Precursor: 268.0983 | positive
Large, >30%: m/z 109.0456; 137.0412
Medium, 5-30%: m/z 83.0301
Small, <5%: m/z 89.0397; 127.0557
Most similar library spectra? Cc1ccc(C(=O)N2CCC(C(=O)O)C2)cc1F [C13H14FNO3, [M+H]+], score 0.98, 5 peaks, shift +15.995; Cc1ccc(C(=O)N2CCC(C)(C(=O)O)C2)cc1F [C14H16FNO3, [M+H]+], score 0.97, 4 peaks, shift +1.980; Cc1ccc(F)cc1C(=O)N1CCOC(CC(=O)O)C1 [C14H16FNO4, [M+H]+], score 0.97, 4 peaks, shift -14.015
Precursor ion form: [M+H]+
Neutral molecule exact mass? 267.0907
Formula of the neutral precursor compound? C13H14FNO4
Can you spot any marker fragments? 109.0456 = fluorobenzyl
Proposed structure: Cc1ccc(C(=O)N2CCOCC2C(=O)O)cc1F
Instrument: Bruker timsTOF Pro 2
Collision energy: 40 eV
CCS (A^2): 157.1
